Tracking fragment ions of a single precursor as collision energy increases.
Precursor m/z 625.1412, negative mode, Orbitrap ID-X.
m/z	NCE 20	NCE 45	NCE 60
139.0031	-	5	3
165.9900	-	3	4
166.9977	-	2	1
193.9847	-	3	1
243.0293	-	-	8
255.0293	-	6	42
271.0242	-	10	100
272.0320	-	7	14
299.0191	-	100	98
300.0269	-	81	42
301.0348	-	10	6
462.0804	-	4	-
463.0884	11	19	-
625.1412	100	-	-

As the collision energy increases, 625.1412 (C27H29O17-) gives way to 271.0242 (C14H7O6-) as the dominant ion.
So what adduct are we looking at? [M-H]-. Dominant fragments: 463.0884 C21H19O12-; 301.0348 C15H9O7-; 300.0269 C15H8O7-; 299.0191 C15H7O7-; 272.0320 C14H8O6-; 271.0242 C14H7O6-; 255.0293 C14H7O5-. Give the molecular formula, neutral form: C27H30O17. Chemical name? Linocinamarin. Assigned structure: C1(CO)OC(Oc2c(O)cc(O)c3c(=O)c(OC4OC(CO)C(O)C(O)C4O)c(-c4ccc(O)cc4)oc23)C(O)C(O)C1O. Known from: Rhodiola rosea.
